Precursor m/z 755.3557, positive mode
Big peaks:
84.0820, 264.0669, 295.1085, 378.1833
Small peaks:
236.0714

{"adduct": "[2M+H]+", "formula": "C22H23N3O3", "diagnostic_ions": "84.0820 = tetrahydropyridinium (piperidine type)", "smiles": "CN(C(=O)c1cccc(CN2C(=O)c3ccccc3C2=O)c1)C1CCNCC1", "name": "3-[(1,3-dioxo-2,3-dihydro-1H-isoindol-2-yl)methyl]-N-methyl-N-(piperidin-4-yl)benzamide", "instrument": "Bruker timsTOF Pro 2", "collision_energy": "60 eV", "ccs": "281.0"}
